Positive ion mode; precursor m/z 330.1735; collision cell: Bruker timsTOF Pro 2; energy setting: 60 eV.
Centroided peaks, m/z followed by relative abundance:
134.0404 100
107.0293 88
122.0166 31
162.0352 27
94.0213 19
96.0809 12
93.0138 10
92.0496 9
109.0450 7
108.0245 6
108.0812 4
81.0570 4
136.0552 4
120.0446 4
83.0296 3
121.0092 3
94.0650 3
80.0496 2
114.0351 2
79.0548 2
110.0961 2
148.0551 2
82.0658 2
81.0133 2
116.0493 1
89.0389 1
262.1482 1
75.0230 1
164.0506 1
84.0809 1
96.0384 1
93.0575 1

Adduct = [M+H]+
Formula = C17H20FN5O
Smiles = CN1CC2CN(C(=O)c3cc(-n4ccnn4)ccc3F)CC2(C)C1
